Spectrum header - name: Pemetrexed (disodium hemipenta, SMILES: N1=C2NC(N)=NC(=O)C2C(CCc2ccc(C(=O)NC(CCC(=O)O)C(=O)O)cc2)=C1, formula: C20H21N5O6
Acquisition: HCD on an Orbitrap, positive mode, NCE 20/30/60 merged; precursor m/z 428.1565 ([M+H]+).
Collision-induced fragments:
119.0489 | 64 / 121.0392 | 21 / 146.0348 | 27 / 163.0613 | 1000 / 299.1140 | 361
